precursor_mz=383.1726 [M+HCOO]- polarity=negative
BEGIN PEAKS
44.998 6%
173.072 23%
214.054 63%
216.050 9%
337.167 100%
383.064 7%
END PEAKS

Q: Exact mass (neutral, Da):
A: 338.1743
Q: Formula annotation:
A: C19H22N4O2
Q: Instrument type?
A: Orbitrap ID-X
Q: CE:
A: NCE 30%
